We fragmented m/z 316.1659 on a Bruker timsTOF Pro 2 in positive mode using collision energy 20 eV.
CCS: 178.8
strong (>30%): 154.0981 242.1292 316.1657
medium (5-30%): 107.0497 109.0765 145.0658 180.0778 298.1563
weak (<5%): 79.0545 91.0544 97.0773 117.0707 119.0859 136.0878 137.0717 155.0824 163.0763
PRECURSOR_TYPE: [M+H]+
Notable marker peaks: 91.0544 = benzyl/tropylium
What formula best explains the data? C17H21N3O3
What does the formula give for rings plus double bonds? 9
Connectivity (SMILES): Cc1cc(C)n(CC(=O)NC(c2ccccc2)C(C)C(=O)O)n1
